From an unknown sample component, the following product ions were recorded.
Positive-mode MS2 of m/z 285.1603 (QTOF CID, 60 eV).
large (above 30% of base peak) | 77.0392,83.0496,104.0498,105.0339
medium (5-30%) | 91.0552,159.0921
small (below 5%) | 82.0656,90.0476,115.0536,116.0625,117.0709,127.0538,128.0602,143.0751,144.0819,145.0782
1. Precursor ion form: [M+H]+
2. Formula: C17H20N2O2
3. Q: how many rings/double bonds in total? 9
4. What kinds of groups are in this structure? amide, benzene ring
5. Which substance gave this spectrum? N-[2-(5-methyl-2-phenyl-1,3-oxazol-4-yl)ethyl]cyclobutanecarboxamide
6. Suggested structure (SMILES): Cc1oc(-c2ccccc2)nc1CCNC(=O)C1CCC1
